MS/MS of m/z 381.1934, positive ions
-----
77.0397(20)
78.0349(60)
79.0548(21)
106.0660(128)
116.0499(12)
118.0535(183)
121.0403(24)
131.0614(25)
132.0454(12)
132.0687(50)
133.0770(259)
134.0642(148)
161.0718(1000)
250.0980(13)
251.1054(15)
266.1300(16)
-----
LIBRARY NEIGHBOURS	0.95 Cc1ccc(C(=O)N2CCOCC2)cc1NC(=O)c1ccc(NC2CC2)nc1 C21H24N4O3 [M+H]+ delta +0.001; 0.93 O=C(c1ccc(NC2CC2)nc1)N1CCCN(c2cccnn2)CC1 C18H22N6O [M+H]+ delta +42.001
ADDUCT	[M+H]+
FORMULA	C21H24N4O3
SMILES	Cc1ccc(NC(=O)c2ccc(NC3CC3)nc2)cc1C(=O)N1CCOCC1
INSTRUMENT	Bruker timsTOF Pro 2
COLLISION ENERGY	60 eV
